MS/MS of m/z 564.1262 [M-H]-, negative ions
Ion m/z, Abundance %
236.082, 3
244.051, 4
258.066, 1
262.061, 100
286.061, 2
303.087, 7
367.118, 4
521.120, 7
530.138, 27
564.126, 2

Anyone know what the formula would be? C29H23N7O2S2
Fragment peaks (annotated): 262.061 C15H8N3O2-; 244.051 C15H6N3O-; 236.082 C14H10N3O-
RDBE: 22
Inferred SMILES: O=C(c1ccccc1)c1ccc2nc(NC(=O)c3csc(C4CCN(c5ncnc6ccsc56)CC4)n3)[nH]c2c1
Instrument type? Orbitrap ID-X
Collision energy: NCE 45%
